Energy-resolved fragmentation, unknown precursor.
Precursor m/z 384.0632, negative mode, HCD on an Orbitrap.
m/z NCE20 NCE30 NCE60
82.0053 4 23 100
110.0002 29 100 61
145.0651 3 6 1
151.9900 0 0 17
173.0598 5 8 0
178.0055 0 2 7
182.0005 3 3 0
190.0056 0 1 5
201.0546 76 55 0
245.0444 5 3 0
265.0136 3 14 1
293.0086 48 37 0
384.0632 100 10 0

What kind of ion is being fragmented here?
[M-H]-
Q: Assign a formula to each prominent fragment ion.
293.0086 C13H8ClNO5-
Molecular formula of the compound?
C20H16ClNO5
SMILES:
COc1ccc(Cl)cc1NC(=O)c1cc(=O)c(OCc2ccccc2)co1
